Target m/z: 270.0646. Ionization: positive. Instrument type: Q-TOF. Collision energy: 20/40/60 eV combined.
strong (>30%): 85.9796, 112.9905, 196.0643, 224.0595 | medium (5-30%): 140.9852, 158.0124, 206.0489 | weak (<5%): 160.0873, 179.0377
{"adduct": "[M+H]+", "neutral_mass": "269.0567", "precursor_ion": "C11H13ClN3O3+", "fragments": "224.0595 C10H11ClN3O+, 196.0643 C9H11ClN3+, 112.9905 C4H2ClN2+", "neutral_losses": "CH2O2 (formic acid (or H2O + CO)) to 224.0595", "formula": "C11H12ClN3O3", "rdbe": "7", "groups": "carboxylic acid; amide; pyrimidine; aryl chloride", "smiles": "O=C(NC1(C(=O)O)CCCC1)c1ncncc1Cl"}
